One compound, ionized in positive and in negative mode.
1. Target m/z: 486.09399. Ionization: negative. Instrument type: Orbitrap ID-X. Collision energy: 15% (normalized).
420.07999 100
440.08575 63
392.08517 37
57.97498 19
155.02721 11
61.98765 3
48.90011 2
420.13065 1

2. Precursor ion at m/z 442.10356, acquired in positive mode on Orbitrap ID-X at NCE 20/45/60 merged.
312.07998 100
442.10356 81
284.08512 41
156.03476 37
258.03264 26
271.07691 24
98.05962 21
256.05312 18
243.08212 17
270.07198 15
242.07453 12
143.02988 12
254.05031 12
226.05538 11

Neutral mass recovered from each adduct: 441.0958 from 486.09399 as [M+HCOO]-, 441.0963 from 442.10356 as [M+H]+.
{"formula": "C22H17F2N3O3S", "smiles": "Cc1nc2scc(-c3cccc(NC(=O)COc4ccc(F)cc4F)c3)n2c(=O)c1C"}
